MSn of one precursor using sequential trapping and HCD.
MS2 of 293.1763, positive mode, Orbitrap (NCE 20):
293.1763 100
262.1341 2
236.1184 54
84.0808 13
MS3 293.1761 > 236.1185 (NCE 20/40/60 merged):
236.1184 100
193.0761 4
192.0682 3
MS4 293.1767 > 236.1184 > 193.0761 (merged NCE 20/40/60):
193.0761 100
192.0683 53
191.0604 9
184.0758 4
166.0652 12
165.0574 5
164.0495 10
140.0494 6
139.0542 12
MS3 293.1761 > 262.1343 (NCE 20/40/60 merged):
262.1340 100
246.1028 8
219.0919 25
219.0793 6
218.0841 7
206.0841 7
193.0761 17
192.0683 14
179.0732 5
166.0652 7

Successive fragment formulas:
C18H21N4+ -(C3H7N)-> C15H14N3+ -(C2H5N)-> C13H9N2+
C18H21N4+ -(CH5N)-> C17H16N3+
{"adduct": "[M+H]+", "formula": "C18H20N4", "class": "Organoheterocyclic compounds > Benzodiazepines > Dibenzodiazepines", "name": "Deschloroclozapine", "smiles": "CN1CCN(C2=Nc3ccccc3Nc3ccccc32)CC1"}
